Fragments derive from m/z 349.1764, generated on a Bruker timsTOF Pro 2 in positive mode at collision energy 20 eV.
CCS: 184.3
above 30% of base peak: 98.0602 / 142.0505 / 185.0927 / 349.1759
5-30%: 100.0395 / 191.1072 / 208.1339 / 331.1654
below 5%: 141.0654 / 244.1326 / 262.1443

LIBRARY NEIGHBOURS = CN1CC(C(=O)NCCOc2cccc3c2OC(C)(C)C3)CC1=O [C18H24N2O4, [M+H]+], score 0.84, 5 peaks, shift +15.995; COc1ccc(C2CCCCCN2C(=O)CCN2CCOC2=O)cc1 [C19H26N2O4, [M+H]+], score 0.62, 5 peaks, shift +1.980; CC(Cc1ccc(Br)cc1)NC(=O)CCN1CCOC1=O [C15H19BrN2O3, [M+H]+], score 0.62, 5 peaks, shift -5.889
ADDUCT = [M+H]+
CANDIDATE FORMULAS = C14H20F4N6 (+1.6 ppm), C18H24N2O5 (+1.7 ppm), C21H23F3O (-2.8 ppm), C11H27ClF2N6S (+4.8 ppm), C19H25FN2OS (+5.6 ppm); 54 CHNOPSFCl formulas within 10 ppm
FORMULA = C18H24N2O5
PRECURSOR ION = C18H25N2O5+
FRAGMENTS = 185.0927 C8H13N2O3+, 142.0505 C6H8NO3+, 98.0602 C5H8NO+
GROUPS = amide, carbamate, benzene ring
SMILES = CC1(C)Cc2cccc(OCCNC(=O)CCN3CCOC3=O)c2O1
